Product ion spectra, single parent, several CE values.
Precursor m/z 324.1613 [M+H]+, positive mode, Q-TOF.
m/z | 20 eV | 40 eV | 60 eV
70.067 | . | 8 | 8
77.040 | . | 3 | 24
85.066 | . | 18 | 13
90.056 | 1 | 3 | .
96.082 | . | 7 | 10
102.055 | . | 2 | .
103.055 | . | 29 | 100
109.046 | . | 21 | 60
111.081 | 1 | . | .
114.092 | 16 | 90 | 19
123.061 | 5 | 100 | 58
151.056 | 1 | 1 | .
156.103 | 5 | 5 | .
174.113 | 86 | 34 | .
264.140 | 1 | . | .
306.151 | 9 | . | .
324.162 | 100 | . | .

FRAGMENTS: 174.113 C8H16NO3+; 123.061 C8H8F+; 114.092 C6H12NO+; 109.046 C7H6F+; 85.066 C5H9O+
FORMULA: C17H22FNO4
SMILES: c1cccc(F)c1CCC(=O)N(CCC(=O)O)CC1CCCO1
